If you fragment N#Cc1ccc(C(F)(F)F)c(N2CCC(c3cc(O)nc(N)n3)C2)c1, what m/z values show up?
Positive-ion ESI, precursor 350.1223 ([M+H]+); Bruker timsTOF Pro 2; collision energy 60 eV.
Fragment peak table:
data = {152.032: 1.00, 110.061: 0.98, 205.076: 0.89, 203.061: 0.73, 179.042: 0.58, 152.083: (0.54, "C7H10N3O+"), 181.077: 0.44, 82.066: 0.41, 179.062: 0.41, 159.036: 0.34, 207.056: 0.29, 206.075: 0.27, 192.069: 0.26, 193.076: 0.25, 243.074: 0.24, 176.050: 0.23}
